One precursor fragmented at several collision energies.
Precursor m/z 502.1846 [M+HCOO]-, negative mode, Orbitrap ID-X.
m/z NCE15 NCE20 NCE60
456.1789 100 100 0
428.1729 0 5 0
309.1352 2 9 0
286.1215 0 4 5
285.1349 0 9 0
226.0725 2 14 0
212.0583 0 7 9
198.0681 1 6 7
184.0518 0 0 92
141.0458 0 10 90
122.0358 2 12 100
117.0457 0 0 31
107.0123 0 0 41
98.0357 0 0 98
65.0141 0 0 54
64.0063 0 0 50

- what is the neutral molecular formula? C24H23N7O3
- Assigned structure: O=C(Cn1cnc2c(nnn2-c2ccccc2)c1=O)NCc1ccccc1CN1CCCC1=O
